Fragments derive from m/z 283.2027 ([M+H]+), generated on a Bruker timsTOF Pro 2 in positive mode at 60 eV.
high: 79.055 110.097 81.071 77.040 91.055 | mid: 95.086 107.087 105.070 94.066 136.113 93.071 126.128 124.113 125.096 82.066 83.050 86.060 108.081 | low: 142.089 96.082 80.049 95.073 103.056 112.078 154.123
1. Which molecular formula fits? C15H26N2O3
2. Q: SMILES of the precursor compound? NC(=O)C1(CNC2CCOC23CCCC3)CCOCC1
